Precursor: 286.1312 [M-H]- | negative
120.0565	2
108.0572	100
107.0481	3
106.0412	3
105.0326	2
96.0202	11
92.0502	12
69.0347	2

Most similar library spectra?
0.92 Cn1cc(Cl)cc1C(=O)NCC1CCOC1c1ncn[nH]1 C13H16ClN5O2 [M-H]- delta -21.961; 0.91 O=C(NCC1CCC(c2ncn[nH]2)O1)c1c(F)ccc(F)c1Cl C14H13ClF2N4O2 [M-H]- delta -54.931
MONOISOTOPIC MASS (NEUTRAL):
287.1382
Which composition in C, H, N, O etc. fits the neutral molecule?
C14H17N5O2
Looking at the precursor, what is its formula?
C14H16N5O2-
Product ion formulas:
108.0572 C5H6N3-, 96.0202 C3H2N3O-, 92.0502 C6H6N-
Canonical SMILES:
c1n[nH]c(C2OCCC2CNC(=O)c2cccnc2C)n1
MS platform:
Bruker timsTOF Pro 2
Collision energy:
60 eV
Collision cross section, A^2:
166.7
